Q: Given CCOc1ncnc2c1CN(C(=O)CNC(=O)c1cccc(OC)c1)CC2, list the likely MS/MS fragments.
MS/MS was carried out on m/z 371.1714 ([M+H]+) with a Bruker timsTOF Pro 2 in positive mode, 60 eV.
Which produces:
(151.0871 : 236) C8H11N2O+
(150.0676 : 30) C7H8N3O+
(135.0447 : 999) C8H7O2+
(125.0716 : 33) C6H9N2O+
(123.0557 : 973) C6H7N2O+
(107.0498 : 943) C7H7O+
(96.0446 : 120) C5H6NO+
(95.0610 : 40) C5H7N2+
(92.0261 : 328)
(79.0548 : 63) C6H7+
(77.0390 : 649) C6H5+
(68.0501 : 31) C4H6N+
Collision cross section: 188.1
